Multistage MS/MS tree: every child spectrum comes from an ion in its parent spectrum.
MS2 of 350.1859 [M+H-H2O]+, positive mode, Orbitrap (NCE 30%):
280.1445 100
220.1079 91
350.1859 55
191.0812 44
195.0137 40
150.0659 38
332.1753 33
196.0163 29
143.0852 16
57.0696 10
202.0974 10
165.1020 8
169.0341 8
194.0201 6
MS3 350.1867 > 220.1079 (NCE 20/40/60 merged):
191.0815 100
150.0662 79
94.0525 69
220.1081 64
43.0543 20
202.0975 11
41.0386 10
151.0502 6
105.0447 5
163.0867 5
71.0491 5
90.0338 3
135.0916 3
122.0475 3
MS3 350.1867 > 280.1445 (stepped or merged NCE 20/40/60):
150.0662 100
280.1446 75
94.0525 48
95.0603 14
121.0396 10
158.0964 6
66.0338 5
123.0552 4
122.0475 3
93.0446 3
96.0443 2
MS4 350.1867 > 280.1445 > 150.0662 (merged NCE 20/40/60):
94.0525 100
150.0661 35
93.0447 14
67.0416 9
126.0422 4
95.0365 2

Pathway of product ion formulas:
C21H24N3O2+ -(C10H10)-> C11H14N3O2+
C21H24N3O2+ -(C4H6O)-> C17H18N3O+ -(C10H10)-> C7H8N3O+
FORMULA	C21H25N3O3
SMILES	CC(C)C(=O)Nc1cc(C(=O)N2CCC(O)(c3ccccc3)CC2)ccn1
